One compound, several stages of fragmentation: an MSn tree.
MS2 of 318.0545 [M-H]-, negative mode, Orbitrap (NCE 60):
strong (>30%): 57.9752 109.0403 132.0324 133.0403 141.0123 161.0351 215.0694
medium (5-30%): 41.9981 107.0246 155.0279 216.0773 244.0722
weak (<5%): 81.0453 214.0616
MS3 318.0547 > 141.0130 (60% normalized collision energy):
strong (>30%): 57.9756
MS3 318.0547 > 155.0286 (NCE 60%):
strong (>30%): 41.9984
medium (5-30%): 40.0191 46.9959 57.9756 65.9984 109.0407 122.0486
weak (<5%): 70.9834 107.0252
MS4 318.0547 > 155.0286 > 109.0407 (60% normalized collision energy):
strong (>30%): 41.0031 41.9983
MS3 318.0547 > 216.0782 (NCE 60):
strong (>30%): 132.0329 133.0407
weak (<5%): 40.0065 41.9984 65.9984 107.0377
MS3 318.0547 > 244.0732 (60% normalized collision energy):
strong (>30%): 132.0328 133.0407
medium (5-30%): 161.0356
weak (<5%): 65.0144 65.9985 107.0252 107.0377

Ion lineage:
C14H12N3O4S- -(C9H7NO3)-> C5H5N2OS-
C14H12N3O4S- -(C8H5NO3)-> C6H7N2OS- -(CH2S)-> C5H5N2O-
Q: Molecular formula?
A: C14H13N3O4S
Q: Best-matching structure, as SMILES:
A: Cc1cc(=O)nc(SCC(=O)Nc2ccc3c(c2)OCO3)[nH]1
